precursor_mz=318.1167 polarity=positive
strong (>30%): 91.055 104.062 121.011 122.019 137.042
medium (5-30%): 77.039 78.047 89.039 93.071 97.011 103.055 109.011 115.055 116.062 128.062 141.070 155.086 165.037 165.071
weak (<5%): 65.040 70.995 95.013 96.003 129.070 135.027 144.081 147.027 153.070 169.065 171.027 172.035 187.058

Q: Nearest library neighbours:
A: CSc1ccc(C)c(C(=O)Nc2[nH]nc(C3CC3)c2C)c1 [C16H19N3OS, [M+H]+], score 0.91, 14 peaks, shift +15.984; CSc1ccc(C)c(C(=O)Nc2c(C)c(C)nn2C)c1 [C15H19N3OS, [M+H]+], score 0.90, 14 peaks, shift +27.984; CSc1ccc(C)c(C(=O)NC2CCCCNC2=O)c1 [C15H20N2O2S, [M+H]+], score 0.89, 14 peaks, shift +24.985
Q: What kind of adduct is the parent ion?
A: [M+H]+
Q: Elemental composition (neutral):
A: C17H19NO3S
Q: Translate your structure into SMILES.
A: CSc1ccc(C)c(C(=O)N2CCOC(c3ccco3)C2)c1
Q: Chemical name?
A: 2-(furan-2-yl)-4-[2-methyl-5-(methylsulfanyl)benzoyl]morpholine
Q: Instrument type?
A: Bruker timsTOF Pro 2
Q: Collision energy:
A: 60 eV
Q: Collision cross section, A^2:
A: 172.6
